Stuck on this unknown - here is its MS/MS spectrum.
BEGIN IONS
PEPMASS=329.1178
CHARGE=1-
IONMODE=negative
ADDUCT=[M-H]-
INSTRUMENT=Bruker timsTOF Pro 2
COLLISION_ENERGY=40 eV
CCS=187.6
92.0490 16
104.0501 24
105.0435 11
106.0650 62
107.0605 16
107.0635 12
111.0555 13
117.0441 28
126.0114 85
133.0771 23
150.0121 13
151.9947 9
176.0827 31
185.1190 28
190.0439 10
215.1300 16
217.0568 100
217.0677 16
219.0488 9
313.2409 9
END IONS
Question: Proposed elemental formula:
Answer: C17H19ClN4O
Question: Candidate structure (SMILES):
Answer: O=C(c1n[nH]c2c1CCC2)N1CCN(c2ccc(Cl)cc2)CC1
